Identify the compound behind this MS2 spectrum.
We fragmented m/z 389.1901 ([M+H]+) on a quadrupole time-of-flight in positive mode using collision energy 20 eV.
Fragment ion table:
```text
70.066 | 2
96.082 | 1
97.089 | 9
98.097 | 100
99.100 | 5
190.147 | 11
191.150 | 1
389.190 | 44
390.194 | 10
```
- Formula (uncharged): C21H28N2O3S
- What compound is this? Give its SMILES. COc1c(C)cc(C)cc1S(=O)(=O)N(c1ccccc1)C1CCN(C)CC1
